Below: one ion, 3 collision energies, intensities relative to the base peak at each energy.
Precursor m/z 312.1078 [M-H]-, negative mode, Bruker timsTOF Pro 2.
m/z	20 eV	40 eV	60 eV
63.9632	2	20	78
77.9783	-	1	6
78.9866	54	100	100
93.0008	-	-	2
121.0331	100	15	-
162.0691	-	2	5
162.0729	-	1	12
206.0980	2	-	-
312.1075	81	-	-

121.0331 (C4H9O2S-) is most intense at low collision energy but is overtaken by 78.9866 (CH3O2S-) at high collision energy.
{"fragments": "162.0729 C10H9FN-, 121.0331 C4H9O2S-, 78.9866 CH3O2S-, 63.9632 O2S-", "formula": "C15H20FNO3S", "smiles": "CCCS(=O)(=O)CC(=O)NCC1(c2cccc(F)c2)CC1"}
